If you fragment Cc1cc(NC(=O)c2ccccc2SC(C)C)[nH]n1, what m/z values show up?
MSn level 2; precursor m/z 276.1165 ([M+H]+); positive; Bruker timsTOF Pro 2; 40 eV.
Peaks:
- > 30 %: 161.0424 [C10H9S+] 137.0060 [C7H5OS+] 128.0625 109.0112 [C6H5S+]
- 5–30 %: 135.0267 [C8H7S+] 117.0705
- ≤ 5 %: 137.0429 [C8H9S+] 91.0549
CCS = 162.3
